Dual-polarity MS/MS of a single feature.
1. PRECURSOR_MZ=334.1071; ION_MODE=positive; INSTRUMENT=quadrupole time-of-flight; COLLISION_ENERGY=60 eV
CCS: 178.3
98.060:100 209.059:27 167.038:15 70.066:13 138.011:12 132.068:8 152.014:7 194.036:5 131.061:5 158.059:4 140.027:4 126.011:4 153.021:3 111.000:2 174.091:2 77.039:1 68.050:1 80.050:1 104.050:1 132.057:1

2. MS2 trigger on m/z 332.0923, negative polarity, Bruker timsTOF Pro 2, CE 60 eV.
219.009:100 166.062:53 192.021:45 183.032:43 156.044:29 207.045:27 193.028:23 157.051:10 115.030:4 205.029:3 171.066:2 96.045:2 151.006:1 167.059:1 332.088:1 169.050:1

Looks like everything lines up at 333.0998 from 334.1071 as [M+H]+; 333.0996 from 332.0923 as [M-H]- neutral.
Formula: C15H16ClN5O2
Fragments: from the [M-H]- precursor, 219.009 C9H4ClN4O-, 207.045 C9H8ClN4-, 193.028 C8H6ClN4-, 183.032 C9H3N4O-, 157.051 C8H5N4-
Smiles: CN1C(=O)CCC1C(=O)Nc1nc(-c2ccccc2Cl)nn1C
